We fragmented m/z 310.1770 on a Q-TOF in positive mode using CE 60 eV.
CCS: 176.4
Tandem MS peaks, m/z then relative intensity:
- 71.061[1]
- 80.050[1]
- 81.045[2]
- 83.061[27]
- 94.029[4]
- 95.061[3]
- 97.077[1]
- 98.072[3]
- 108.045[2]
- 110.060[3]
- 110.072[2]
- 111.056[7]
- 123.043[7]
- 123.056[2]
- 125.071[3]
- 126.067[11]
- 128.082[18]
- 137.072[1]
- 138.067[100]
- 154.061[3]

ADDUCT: [M+H]+
NEUTRAL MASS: 309.1689
PRECURSOR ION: C15H24N3O4+
FRAGMENTS: 138.067 C6H8N3O+, 128.082 C5H10N3O+, 126.067 C5H8N3O+, 125.071 C6H9N2O+, 111.056 C5H7N2O+, 95.061 C5H7N2+, 94.029 C5H4NO+, 83.061 C4H7N2+
FORMULA: C15H23N3O4
RDBE: 6
GROUPS: amide; alcohol; pyrazole
SMILES: Cc1c(NC(=O)C2(O)COC2)c(=O)n(C2CCCCC2)n1C
